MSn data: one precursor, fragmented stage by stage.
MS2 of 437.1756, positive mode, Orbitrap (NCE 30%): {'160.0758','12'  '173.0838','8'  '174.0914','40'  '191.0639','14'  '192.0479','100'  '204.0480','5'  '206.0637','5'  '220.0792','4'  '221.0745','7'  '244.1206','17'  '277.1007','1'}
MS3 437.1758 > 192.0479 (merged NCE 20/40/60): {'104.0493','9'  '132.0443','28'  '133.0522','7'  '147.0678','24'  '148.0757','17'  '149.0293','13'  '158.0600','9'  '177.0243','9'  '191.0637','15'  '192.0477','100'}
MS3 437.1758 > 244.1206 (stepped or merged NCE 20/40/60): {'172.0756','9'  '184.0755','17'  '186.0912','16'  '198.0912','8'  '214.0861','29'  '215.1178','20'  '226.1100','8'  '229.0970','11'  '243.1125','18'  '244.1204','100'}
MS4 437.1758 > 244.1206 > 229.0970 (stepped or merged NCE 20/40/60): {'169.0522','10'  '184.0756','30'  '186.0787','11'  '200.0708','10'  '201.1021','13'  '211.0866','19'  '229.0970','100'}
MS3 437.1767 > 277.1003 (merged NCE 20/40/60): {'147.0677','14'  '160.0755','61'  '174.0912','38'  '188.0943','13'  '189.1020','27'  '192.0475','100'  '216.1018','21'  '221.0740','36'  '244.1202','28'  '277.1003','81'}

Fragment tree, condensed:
C22H25N6O2S+ -(C8H9N4S)-> C14H16N2O2+ -(CH3)-> C13H13N2O2+
C22H25N6O2S+ -(C8H8N4)-> C14H17N2O2S+
Q: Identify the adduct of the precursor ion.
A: [M+H]+
Q: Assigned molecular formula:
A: C22H24N6O2S
Q: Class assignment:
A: Tetrazoles
Q: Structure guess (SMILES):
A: COc1ccc2c(CCNC(=O)C(C)Sc3nnnn3-c3cccc(C)c3)c[nH]c2c1
